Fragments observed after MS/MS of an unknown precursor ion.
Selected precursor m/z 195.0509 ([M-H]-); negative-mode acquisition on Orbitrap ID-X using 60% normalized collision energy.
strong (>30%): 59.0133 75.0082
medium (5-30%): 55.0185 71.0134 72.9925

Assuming [M-H]-, subtracting the adduct gives 195.0509 + 1.0073 = 196.0582 Da for the neutral.
Mass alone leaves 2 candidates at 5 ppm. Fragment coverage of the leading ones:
C6H12O7 -0.6 ppm, 100%
C7H11ClF2N2 +1.5 ppm, 0%
The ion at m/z 75.0082 discriminates the candidates: C6H12O7 gives C2H3O3-, while C7H11ClF2N2 offers no subformula.
Fragment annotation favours C6H12O7, with a -0.6 ppm error and RDBE of 1.
Observed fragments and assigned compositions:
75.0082 C2H3O3-, loss of C4H8O4
72.9925 C2HO3-, loss of C4H10O4
71.0134 C3H3O2-, loss of C3H8O5
59.0133 C2H3O2-, loss of C4H8O5; acetate or sugar cross-ring ion
55.0185 C3H3O-, loss of C3H8O6
Substructure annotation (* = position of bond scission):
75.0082 *C(O)C(=O)O
72.9925 *C(O)C(=O)O
59.0133 *C(O)CO
Which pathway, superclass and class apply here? Carbohydrates / Saccharides
Producer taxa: Escherichia coli, Arabidopsis thaliana, Vicia faba and others
The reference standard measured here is gluconic acid, C6H12O7, C(O)(C(O)CO)C(O)C(O)C(=O)O.
